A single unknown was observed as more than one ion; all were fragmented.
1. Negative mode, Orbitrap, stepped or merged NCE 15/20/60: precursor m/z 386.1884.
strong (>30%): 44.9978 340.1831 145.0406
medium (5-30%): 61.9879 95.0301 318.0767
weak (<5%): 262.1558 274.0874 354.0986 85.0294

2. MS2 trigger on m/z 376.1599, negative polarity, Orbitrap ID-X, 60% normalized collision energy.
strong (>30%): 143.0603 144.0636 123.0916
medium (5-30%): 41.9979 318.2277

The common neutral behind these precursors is 341.1902 from 386.1884 as [M+HCOO]-, 341.1905 from 376.1599 as [M+Cl]-.
{"formula": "C20H24FN3O", "fragments": "from the [M+Cl]- precursor, 41.9979 CNO-", "smiles": "CCN(CC)CCN1C(=O)c2ccccc2NC1c1cccc(F)c1"}
